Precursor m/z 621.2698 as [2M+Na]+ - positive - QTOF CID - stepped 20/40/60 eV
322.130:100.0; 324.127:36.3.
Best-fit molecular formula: C14H22ClN3O2
RDBE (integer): 5
